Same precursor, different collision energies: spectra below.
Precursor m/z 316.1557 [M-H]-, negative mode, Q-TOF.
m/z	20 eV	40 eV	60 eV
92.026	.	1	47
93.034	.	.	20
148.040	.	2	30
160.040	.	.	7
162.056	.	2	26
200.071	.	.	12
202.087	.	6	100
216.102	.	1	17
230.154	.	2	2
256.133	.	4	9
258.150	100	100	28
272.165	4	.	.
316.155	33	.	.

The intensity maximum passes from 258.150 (C16H20NO2-) at low energy to 202.087 (C12H12NO2-) at high energy.
fragments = 258.150 C16H20NO2-; 216.102 C13H14NO2-; 202.087 C12H12NO2-; 200.071 C12H10NO2-; 162.056 C9H8NO2-; 148.040 C8H6NO2-; 93.034 C6H5O-; 92.026 C6H4O-
formula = C18H23NO4
name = 2-{3-[3-(but-2-en-1-yl)piperidine-1-carbonyl]phenoxy}acetic acid
smiles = CC=CCC1CCCN(C(=O)c2cccc(OCC(=O)O)c2)C1
